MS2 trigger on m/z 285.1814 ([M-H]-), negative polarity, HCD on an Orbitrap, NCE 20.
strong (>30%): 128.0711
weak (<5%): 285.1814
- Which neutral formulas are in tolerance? C14H26N2O4 (-2.0 ppm), C15H27FN2S (+2.7 ppm)
- Write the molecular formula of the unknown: C14H26N2O4
- Structure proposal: CCC(CC)(CNC(=O)N1CCC(C)(C(=O)O)C1)OC
